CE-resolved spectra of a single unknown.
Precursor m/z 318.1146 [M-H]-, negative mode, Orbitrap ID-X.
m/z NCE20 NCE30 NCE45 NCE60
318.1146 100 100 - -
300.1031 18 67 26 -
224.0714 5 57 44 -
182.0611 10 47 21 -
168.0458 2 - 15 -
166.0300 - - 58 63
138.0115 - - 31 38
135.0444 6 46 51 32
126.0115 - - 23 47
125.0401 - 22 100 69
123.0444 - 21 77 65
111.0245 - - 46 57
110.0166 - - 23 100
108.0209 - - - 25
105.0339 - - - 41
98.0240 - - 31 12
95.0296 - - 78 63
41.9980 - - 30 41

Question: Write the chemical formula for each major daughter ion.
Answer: 300.1031 C17H15FNO3-, 224.0714 C14H10NO2-, 182.0611 C12H8NO-, 135.0444 C8H7O2-, 123.0444 C7H7O2-, 108.0209 C6H4O2-, 105.0339 C7H5O-, 98.0240 C4H4NO2-
Question: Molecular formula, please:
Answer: C17H18FNO4
Question: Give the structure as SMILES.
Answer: COc1ccc(C(=O)NCC2(O)CCCc3occc32)cc1F
